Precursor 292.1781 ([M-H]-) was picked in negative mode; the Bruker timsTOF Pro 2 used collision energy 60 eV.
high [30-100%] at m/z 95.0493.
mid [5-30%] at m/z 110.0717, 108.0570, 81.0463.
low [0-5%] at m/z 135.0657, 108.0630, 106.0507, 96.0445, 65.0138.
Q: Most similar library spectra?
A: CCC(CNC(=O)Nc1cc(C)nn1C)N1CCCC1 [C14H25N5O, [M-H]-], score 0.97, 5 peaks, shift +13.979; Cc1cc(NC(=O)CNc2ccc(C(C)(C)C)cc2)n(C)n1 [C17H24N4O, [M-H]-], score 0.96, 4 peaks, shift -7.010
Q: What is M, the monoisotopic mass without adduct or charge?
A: 293.1852
Q: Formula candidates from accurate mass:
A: C14H23N5O2 (+0.7 ppm), C14H31NOS2 (+2.3 ppm), C11H24FN5O3 (-3.2 ppm), C13H27NO6 (+5.2 ppm), C13H28ClN3O2 (-5.6 ppm); 9 CHNOPSFCl formulas within 10 ppm
Q: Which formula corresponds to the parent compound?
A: C14H23N5O2
Q: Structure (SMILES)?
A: Cc1cc(NC(=O)NCCN2CCCCCC2=O)n(C)n1
